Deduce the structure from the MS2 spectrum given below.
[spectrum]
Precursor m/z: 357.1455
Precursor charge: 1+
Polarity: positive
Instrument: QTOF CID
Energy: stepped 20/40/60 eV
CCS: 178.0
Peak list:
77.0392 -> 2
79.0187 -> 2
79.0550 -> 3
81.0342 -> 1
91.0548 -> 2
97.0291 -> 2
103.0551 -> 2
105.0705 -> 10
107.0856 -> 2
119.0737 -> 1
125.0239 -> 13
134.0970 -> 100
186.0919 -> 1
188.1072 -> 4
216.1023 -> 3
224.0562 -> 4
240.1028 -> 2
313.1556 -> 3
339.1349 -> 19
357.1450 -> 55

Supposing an [M+H]+ ion, M works out to 357.1455 - 1.0073 = 356.1382 Da.
Note: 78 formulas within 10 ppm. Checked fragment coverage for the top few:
C16H21FN2O6 -0.4 ppm, 99%
C12H20N8O3S +0.9 ppm, 100%
C19H20N2O5 +2.8 ppm, 100%
C17H22F2N2O2S +3.4 ppm, 99%
Equal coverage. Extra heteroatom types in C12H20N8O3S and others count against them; C19H20N2O5 stands (+2.8 ppm, RDBE 11).
With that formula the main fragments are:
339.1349 C19H19N2O4+, loss of water (H2O)
224.0562 C10H10NO5+, loss of C9H11N
188.1072 C12H14NO+, loss of C7H7NO4
134.0970 C9H12N+, loss of C10H9NO5
125.0239 C6H5O3+, loss of C13H16N2O2
105.0705 C8H9+, loss of C11H12N2O5
Suggested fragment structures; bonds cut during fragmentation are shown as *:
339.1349 *C(=O)c1ccc(CNC(=O)C2CC(=O)N(c3cccc(C)c3C)C2)o1
224.0562 *C(=O)CC(*)C(=O)NCc1ccc(C(=O)O)o1
188.1072 *C1CC(=O)N(c2cccc(C)c2C)C1
134.0970 *CN(*)c1cccc(C)c1C
On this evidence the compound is 5-({[1-(2,3-dimethylphenyl)-5-oxopyrrolidin-3-yl]formamido}methyl)furan-2-carboxylic acid (C19H20N2O5), SMILES Cc1cccc(N2CC(C(=O)NCc3ccc(C(=O)O)o3)CC2=O)c1C.
